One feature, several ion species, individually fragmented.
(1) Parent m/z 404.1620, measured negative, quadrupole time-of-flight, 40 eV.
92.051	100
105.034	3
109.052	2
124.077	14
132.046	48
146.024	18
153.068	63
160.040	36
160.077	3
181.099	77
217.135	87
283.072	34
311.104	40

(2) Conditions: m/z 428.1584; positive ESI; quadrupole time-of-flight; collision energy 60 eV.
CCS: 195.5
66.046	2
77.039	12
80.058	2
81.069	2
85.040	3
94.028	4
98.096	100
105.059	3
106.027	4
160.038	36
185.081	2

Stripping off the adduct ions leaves 405.1693 from 404.1620 as [M-H]-, 405.1692 from 428.1584 as [M+Na]+.
1. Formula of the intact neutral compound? C23H23N3O4
2. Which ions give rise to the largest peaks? from the [M+Na]+ precursor, 106.027 C4H5NNaO+, 98.096 C6H12N+, 94.028 C5H4NO+, 77.039 C6H5+
3. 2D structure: CC(C)(C(=O)Nc1ccccc1)N(C(=O)CN1C(=O)c2ccccc2C1=O)C1CC1
